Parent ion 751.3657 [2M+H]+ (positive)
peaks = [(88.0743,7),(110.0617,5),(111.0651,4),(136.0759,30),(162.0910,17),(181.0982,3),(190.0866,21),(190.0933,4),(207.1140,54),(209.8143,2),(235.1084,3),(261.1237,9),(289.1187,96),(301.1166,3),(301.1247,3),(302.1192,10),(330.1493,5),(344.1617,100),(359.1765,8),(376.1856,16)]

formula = C19H25N3O5
precursor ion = C38H51N6O10+
fragments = 344.1617 C18H22N3O4+, 289.1187 C15H17N2O4+, 207.1140 C11H15N2O2+, 190.0866 C11H12NO2+, 136.0759 C8H10NO+
smiles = COCCN1CC(C(=O)NC2CCN(c3ccccc3OC)C2=O)CC1=O
instrument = Bruker timsTOF Pro 2
collision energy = 60 eV
ccs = 263.9
